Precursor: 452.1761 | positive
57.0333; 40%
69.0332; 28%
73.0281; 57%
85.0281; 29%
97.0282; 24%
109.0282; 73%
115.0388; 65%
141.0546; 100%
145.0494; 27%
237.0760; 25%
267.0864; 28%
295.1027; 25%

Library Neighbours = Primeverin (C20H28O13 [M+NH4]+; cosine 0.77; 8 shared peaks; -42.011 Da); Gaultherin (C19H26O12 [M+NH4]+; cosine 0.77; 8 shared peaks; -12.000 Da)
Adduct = [M+NH4]+
Formula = C18H26O12
Fragments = 141.0546 C7H9O3+, 115.0388 C5H7O3+, 109.0282 C6H5O2+, 73.0281 C3H5O2+, 57.0333 C3H5O+
Rdbe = 6
Smiles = COc1cc(OC2OC(COC3OCC(O)C(O)C3O)C(O)C(O)C2O)ccc1O
Name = 2-(4-Hydroxy-3-methoxyphenoxy)-6-[(3,4,5-trihydroxyoxan-2-yl)oxymethyl]oxane-3,4,5-triol
Reported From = Atractylodes lancea, Atractylodes japonica
Instrument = Orbitrap ID-X
Collision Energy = stepped or merged NCE 15/20/60
